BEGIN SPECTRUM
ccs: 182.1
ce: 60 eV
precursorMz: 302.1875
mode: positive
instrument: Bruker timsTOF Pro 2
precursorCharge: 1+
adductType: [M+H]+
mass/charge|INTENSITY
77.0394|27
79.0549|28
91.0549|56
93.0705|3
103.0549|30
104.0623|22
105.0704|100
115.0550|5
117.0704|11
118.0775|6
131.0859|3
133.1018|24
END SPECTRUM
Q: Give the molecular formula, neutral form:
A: C17H23N3O2
Q: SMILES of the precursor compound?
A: CCCc1cccc(CN2CCN3C(=O)C(=O)NCC3C2)c1
